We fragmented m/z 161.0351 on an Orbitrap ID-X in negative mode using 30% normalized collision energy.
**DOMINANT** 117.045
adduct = [M-H]-
formula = C8H6N2O2
fragments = 117.045 C7H5N2-
groups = carboxylic acid; pyridine
smiles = O=C(O)c1ccc2[nH]ccc2n1
name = 1H-pyrrolo[3,2-b]pyridine-5-carboxylic acid
